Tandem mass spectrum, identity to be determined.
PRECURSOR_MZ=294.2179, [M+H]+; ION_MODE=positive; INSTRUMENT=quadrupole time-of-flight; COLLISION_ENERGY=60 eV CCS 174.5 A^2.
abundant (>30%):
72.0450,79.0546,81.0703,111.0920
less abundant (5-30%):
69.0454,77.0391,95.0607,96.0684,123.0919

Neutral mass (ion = [M+H]+): 294.2179 - 1.0073 = 293.2106 Da.
Exam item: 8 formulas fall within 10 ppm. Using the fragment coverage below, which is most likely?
C16H27N3O2 +1.0 ppm, 100%
C9H27N9S -1.3 ppm, 65%
C14H32NO3P -4.6 ppm, 20%
C9H24FN9O +6.3 ppm, 65%
C14H26F3N3 +9.3 ppm, 55%
Since C16H27N3O2 explains more fragment intensity than any rival, it was chosen (+1.0 ppm, RDBE 5).
Main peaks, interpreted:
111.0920 C6H11N2+, loss of C10H17NO2
95.0607 C5H7N2+, loss of C11H21NO2
81.0703 C6H9+, loss of C10H19N3O2
79.0546 C6H7+, loss of C10H21N3O2
72.0450 C3H6NO+, loss of C13H22N2O
Substructure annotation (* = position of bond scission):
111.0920 *n1ccnc1C(C)C
81.0703 *CC1(*)CCCC1
79.0546 *CC1(*)CCCC1
72.0450 *CCC(=O)N*
Our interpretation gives N-[1-(methoxymethyl)cyclopentyl]-3-[2-(propan-2-yl)-1H-imidazol-1-yl]propanamide (C16H27N3O2): COCC1(NC(=O)CCn2ccnc2C(C)C)CCCC1
